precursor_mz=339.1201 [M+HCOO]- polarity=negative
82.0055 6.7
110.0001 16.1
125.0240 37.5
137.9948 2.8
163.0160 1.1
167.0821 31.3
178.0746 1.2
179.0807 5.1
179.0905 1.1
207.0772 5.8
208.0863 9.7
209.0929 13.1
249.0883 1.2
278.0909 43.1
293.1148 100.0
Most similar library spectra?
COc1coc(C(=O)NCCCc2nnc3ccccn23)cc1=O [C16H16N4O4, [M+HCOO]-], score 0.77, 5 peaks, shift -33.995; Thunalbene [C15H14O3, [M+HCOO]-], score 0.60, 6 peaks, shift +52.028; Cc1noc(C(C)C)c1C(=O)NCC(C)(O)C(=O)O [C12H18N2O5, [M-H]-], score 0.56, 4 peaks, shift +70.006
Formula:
C14H18N2O5
Top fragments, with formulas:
293.1148 C14H17N2O5-; 278.0909 C13H14N2O5-; 125.0240 C6H5O3-
Tentative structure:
CNC(=O)C1CCCCN1C(=O)c1cc(=O)c(OC)co1
Instrument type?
Bruker timsTOF Pro 2
CE:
20/40/60 eV combined
CCS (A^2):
173.3
